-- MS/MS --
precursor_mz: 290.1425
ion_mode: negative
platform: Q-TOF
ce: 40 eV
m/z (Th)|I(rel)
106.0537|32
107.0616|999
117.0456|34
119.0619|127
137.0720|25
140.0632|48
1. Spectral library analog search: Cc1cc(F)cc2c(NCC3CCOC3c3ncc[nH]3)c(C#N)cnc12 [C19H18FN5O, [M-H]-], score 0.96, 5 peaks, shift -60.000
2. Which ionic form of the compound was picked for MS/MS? [M-H]-
3. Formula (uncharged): C14H18FN5O
4. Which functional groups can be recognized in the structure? imidazole; pyrimidine; aryl fluoride
5. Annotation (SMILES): CCc1ncnc(NCC2CCOC2c2ncc[nH]2)c1F
6. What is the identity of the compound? 6-ethyl-5-fluoro-N-{[(2R,3S)-2-(1H-imidazol-2-yl)oxolan-3-yl]methyl}pyrimidin-4-amine
